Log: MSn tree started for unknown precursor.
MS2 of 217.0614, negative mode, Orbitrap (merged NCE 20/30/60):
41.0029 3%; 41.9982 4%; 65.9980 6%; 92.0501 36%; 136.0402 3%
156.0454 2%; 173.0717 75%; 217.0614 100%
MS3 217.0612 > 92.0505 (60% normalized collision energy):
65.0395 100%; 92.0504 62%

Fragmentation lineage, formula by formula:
C11H9N2O3- -(C5H3NO3)-> C6H6N-
- Give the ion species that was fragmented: [M-H]-
- What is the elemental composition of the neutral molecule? C11H10N2O3
- Inferred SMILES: CC1=NN(c2ccc(C(=O)O)cc2)C(=O)C1
